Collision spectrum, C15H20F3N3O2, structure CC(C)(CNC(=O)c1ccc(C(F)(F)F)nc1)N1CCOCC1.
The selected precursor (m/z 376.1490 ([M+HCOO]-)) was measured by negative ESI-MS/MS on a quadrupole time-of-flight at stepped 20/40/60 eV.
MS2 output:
intense (> 30 %): m/z 330.1450 146.0226
Collision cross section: 184.9
